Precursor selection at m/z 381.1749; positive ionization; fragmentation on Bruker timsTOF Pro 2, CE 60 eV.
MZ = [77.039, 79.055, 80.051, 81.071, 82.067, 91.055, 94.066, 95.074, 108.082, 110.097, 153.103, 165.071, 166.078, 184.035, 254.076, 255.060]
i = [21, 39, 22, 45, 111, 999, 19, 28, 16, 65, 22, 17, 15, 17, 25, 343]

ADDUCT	[M+H]+
FRAGMENTS	255.060 C14H11N2OS+, 91.055 C7H7+, 82.067 C5H8N+
FORMULA	C21H24N4OS
GROUPS	amide, tertiary amine, benzene ring, piperidine, thiophene, pyrazole
SMILES	Cc1nn(Cc2ccccc2)c2sc(C(=O)NC3CN4CCC3CC4)cc12
